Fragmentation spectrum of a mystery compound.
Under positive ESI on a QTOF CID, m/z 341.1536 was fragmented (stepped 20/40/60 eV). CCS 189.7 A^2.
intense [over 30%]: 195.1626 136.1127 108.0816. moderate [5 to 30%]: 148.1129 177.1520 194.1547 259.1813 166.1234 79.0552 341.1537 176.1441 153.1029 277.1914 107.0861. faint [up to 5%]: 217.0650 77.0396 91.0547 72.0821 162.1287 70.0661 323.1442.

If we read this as [M+H]+, the neutral should be 341.1536 - 1.0073 = 340.1463 Da.
59 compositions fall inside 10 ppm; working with C16H24N2O4S (+1.9 ppm; RDBE 6).
Working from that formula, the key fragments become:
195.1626 C12H21NO+, loss of C4H4NO3S
194.1547 C12H20NO+, loss of C4H5NO3S
177.1520 C12H19N+, loss of C4H6NO4S
176.1441 C12H18N+, loss of C4H7NO4S
166.1234 C10H16NO+, loss of C6H9NO3S
148.1129 C10H14N+, loss of C6H11NO4S
136.1127 C9H14N+, loss of C7H11NO4S
108.0816 C7H10N+, loss of C9H15NO4S
79.0552 C6H7+, loss of C10H18N2O4S
Substructures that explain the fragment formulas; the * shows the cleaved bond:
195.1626 *N1CC(C)(C)OC2(CC3CCC2C3)C1
194.1547 *N1CC(C)(C)OC2(CC3CCC2C3)C1
79.0552 *CC1CCC(*)C1
Name: (1S,2R,4R)-6',6'-dimethyl-4'-[(1,2-oxazol-3-yl)methanesulfonyl]spiro[bicyclo[2.2.1]heptane-2,2'-morpholine]; Formula: C16H24N2O4S; SMILES: CC1(C)CN(S(=O)(=O)Cc2ccon2)CC2(CC3CCC2C3)O1
